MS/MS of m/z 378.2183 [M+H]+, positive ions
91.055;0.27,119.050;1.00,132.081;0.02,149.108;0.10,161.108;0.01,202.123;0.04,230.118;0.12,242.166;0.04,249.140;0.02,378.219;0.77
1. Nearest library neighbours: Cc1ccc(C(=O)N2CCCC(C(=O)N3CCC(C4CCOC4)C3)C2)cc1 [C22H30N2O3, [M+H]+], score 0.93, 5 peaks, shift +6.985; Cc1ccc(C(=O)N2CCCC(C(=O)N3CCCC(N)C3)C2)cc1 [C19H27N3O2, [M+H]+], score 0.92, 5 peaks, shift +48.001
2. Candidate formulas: C23H27N3O2 (+1.8 ppm), C15H32ClN7S (-4.8 ppm), C18H25F2N7 (-7.8 ppm), C13H31N9S2 (-8.9 ppm); 43 CHNOPSFCl formulas within 10 ppm
3. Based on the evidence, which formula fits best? C23H27N3O2
4. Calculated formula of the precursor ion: C23H28N3O2+
5. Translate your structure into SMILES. Cc1ccc(C(=O)N2CCCC(C(=O)Nc3cc4c(cn3)CCCC4)C2)cc1
6. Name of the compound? 1-(4-methylbenzoyl)-N-(5,6,7,8-tetrahydroisoquinolin-3-yl)piperidine-3-carboxamide
7. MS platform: Bruker timsTOF Pro 2
8. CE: 20/40/60 eV combined
9. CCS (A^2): 197.2
